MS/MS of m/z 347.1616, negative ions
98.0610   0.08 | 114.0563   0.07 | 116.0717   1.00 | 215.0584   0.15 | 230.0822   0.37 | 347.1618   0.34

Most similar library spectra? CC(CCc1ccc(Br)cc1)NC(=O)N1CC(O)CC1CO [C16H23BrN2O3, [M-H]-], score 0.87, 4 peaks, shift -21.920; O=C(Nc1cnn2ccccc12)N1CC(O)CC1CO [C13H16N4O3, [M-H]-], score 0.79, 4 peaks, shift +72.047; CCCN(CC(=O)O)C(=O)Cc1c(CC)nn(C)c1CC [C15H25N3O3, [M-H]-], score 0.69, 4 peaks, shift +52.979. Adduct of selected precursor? [M-H]-. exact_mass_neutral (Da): 348.1685. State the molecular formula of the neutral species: C18H24N2O5. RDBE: 8. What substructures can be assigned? alcohol; methoxy; urea; benzene ring; pyrrolidine; furan. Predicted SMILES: OCC1CC(O)CN1C(=O)NC(C)c1oc2ccc(OC)cc2c1C. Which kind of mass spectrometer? Bruker timsTOF Pro 2. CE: 20 eV. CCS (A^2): 190.3.
